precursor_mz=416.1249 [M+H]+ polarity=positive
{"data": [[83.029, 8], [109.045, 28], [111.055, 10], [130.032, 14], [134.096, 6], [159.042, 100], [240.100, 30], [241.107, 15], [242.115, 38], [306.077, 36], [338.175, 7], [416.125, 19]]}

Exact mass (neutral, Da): 415.1177. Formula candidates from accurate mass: C18H20F3N3O3S (-0.3 ppm), C21H22NO6P (-2.0 ppm), C21H19F2N3O2S (+2.5 ppm), C13H24ClFN5O5P (-2.7 ppm); 95 CHNOPSFCl formulas within 5 ppm. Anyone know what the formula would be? C18H20F3N3O3S. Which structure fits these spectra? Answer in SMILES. C(Oc1ccc(C)nn1)C1CCN(S(=O)(=O)Cc2cccc(C(F)(F)F)c2)C1. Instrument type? Orbitrap ID-X, MSn scans merged into one pseudo-MS2. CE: NCE 20/30/40/60 merged.
